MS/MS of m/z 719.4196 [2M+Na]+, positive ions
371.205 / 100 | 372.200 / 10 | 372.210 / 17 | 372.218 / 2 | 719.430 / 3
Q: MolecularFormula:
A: C18H28N4O3
Q: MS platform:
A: Bruker timsTOF Pro 2
Q: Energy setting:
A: 20 eV
Q: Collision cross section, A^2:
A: 285.4
